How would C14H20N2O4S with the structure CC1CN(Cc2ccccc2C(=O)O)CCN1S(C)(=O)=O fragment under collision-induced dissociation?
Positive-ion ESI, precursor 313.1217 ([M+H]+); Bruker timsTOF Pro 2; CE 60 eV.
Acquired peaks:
strong (>30%): 135.0447 [C8H7O2+] 77.0395 [C6H5+] 79.0552 [C6H7+]
medium (5-30%): 107.0500 [C7H7O+] 133.0292 [C8H5O2+] 91.0551 [C7H7+]
weak (<5%): 85.0771 119.0496 [C8H7O+] 118.0423 [C8H6O+] 148.0765 [C9H10NO+] 132.0450 [C8H6NO+] 146.0611 [C9H8NO+]
CCS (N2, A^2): 168.1
